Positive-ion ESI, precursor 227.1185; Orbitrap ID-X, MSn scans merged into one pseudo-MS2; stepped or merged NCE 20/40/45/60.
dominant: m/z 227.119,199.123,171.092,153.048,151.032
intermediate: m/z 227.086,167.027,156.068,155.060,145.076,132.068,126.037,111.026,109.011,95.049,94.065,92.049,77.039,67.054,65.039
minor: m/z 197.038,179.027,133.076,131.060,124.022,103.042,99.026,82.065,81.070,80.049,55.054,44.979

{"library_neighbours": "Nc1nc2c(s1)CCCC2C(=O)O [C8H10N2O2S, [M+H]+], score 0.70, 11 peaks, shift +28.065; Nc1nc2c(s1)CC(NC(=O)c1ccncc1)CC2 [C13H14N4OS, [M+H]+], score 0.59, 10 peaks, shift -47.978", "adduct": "[M+H-H2O]+", "neutral_mass": "244.1212", "formula": "C14H16N2O2", "fragments": "199.123 C13H15N2+; 171.092 C11H11N2+; 156.068 C10H8N2+", "rdbe": "8", "smiles": "O=C(O)C1CCCCC1c1nc2ccccc2[nH]1"}
